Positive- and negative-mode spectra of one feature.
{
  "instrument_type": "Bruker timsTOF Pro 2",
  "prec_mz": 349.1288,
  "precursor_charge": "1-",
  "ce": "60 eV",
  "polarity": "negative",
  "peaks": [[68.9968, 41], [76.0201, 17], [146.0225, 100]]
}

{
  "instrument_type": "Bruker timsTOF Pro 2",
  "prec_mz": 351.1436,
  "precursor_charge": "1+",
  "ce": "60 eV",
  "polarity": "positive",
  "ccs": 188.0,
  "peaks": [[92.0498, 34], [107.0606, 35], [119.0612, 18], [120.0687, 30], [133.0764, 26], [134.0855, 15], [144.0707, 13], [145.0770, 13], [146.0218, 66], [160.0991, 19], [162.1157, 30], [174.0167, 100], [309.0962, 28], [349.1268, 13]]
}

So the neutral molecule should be 350.1361 from 349.1288 as [M-H]-, 350.1363 from 351.1436 as [M+H]+.
Formula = C17H17F3N4O
Fragments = from the [M+H]+ precursor, 174.0167 C7H3F3NO+; 146.0218 C6H3F3N+; 120.0687 C7H8N2+; 107.0606 C6H7N2+; 92.0498 C6H6N+
Smiles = O=C(NCc1ccnc(N2CCCC2)c1)c1ccc(C(F)(F)F)nc1
